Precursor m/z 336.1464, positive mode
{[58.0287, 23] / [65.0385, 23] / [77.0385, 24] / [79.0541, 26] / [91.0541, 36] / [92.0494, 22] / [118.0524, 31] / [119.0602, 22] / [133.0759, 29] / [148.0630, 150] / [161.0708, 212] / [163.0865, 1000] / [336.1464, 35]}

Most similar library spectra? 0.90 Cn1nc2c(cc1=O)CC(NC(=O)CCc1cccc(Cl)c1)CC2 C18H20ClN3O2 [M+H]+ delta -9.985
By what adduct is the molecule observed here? [M+H]+
Candidate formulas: C11H23F2NO8 (-0.1 ppm), C14H26Cl2F3N (-0.9 ppm), C9H19FN9O2P (+2.4 ppm), C18H17N5O2 (+2.7 ppm), C17H22ClN3O2 (-2.8 ppm); 25 CHNOPSFCl formulas within 5 ppm
What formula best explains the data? C18H17N5O2
Formula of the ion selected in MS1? C18H18N5O2+
Can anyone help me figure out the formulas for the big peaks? 163.0865 C9H11N2O+, 161.0708 C9H9N2O+, 148.0630 C8H8N2O+
Putative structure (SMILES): Cn1nc2c(cc1=O)CC(NC(=O)c1cnc3ccccc3n1)CC2
Instrument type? Orbitrap ID-X, MSn scans merged into one pseudo-MS2
CE: NCE 20/30/40/60 merged
